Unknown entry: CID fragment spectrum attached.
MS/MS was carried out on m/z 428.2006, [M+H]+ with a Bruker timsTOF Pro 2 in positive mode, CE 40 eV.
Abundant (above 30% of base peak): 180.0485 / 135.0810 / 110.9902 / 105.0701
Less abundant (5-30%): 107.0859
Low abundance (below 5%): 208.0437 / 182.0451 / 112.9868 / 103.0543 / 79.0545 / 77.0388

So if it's [M+H]+, the molecule itself is 428.2006 - 1.0073 = 427.1933 Da.
Elemental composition C23H29N3O3S (+0.8 ppm, RDBE 11), picked from 120 formulas within 10 ppm.
Peak-by-peak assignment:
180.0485 C9H10NOS+, loss of C14H20N2O2
135.0810 C9H11O+, loss of C14H19N3O2S
110.9902 C5H3OS+, loss of C18H27N3O2
107.0859 C8H11+, loss of C15H19N3O3S
105.0701 C8H9+, loss of C15H21N3O3S
79.0545 C6H7+, loss of C17H23N3O3S
Fragment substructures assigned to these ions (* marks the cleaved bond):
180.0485 *C1CCCN1C(=O)c1cccs1
135.0810 *Cc1cc(C)ccc1OC
110.9902 *C(=O)c1cccs1
107.0859 *Cc1cc(C)ccc1*
Solution: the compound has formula C23H29N3O3S and SMILES COc1ccc(C)cc1CN1CCN(C(=O)C2CCCN2C(=O)c2cccs2)CC1.
